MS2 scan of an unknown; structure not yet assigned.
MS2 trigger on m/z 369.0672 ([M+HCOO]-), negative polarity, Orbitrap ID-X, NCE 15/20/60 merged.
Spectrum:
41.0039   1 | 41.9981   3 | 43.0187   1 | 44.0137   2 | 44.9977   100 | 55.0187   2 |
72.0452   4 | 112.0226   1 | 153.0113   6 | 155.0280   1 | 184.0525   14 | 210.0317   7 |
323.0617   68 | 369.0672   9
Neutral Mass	324.0699
Precursor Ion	C16H18ClN2O4S-
Fragments	323.0617 C15H16ClN2O2S-; 210.0317 C10H9ClNO2-; 153.0113 C8H6ClO-; 72.0452 C3H6NO-; 41.9981 CNO-
Neutral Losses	CH2O2 (formic acid from the adduct) to 323.0617
Diagnostic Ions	41.9981 = cyanate
Formula	C15H17ClN2O2S
Rdbe	8
Groups	alcohol, urea, benzene ring, thiophene, aryl chloride
Smiles	O=C(NCCC(O)c1cccc(Cl)c1)NCc1cccs1
